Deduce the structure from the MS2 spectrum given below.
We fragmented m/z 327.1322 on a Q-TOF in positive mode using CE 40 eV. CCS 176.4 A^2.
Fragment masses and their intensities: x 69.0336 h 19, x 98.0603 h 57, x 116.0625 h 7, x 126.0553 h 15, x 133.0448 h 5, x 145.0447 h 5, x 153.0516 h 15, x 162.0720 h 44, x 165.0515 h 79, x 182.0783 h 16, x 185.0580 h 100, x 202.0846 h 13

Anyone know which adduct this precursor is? [M+H]+
Monoisotopic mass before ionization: 326.1242
Give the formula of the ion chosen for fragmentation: C16H18F3N2O2+
Major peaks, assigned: 185.0580 C10H8F3+; 165.0515 C10H7F2+; 126.0553 C6H8NO2+; 98.0603 C5H8NO+; 69.0336 C4H5O+
Determine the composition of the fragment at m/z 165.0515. C10H7F2+
The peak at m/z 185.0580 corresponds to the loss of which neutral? C6H10N2O2
What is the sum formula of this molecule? C16H17F3N2O2
Calculate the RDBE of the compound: 8
Which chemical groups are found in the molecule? amide, benzene ring, trifluoromethyl
Structure, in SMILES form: O=C(CNC(=O)C1CC1)NC1CC1c1ccccc1C(F)(F)F
